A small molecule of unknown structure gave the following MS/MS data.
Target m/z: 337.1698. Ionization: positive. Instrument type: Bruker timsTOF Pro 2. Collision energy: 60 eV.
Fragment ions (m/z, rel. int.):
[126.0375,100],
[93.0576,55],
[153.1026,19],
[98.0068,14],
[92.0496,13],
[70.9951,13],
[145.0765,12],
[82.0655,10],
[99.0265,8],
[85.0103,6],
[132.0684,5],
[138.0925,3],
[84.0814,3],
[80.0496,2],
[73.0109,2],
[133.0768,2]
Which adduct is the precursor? [M+H]+. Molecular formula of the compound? C16H24N4O2S. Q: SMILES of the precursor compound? C1CCC2(C1)NC(=O)N(CCN(C)Cc1cnc(CC)s1)C2=O.
